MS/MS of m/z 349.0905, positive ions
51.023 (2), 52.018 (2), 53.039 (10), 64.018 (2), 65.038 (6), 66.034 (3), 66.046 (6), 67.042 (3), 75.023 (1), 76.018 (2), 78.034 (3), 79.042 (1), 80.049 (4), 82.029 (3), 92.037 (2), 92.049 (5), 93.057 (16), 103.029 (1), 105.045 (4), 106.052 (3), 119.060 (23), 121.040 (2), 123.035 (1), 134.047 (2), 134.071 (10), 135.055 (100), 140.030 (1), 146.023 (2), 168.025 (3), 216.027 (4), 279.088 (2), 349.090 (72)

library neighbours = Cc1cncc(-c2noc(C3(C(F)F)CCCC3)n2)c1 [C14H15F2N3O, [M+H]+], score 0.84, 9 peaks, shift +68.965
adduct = [M+H]+
formula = C16H11F3N4O2
precursor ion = C16H12F3N4O2+
fragments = 134.071 C7H8N3+; 119.060 C7H7N2+; 92.049 C6H6N+; 80.049 C5H6N+
smiles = Cc1ccc(-c2noc(-c3ccccc3NC(=O)C(F)(F)F)n2)cn1
instrument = Orbitrap ID-X, MSn scans merged into one pseudo-MS2
collision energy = NCE 20/40/60 merged
